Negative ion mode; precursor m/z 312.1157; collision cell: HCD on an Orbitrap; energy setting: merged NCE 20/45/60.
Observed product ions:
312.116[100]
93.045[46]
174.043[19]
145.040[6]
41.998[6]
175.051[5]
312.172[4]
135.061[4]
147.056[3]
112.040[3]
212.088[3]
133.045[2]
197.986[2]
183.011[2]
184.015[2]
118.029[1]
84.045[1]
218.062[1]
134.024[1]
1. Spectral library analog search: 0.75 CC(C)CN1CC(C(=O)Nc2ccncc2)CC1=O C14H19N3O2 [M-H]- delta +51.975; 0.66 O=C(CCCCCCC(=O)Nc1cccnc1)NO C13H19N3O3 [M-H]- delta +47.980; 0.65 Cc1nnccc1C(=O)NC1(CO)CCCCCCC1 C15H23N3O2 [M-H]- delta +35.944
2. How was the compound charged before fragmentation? [M-H]-
3. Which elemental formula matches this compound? C17H16FN3O2
4. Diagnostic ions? 41.998 = cyanate
5. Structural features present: amide; lactam; benzene ring; pyridine; aryl fluoride
6. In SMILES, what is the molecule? Fc1ccc(C2C(C(=O)Nc3ccncc3)CC(=O)N2C)cc1
